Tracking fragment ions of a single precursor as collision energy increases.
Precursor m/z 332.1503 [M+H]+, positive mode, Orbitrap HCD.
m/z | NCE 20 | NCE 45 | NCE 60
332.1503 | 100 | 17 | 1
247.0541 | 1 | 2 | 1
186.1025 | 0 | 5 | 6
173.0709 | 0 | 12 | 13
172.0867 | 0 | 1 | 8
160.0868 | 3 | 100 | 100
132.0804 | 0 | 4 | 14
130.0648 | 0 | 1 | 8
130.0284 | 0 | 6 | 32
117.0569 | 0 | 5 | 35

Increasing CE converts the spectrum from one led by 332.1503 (C19H18N5O+) to one led by 160.0868 (C9H10N3+).
{"formula": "C19H17N5O", "smiles": "Cc1cc(-c2ccncc2)nn1CCNC(=O)c1cccc(C#N)c1"}
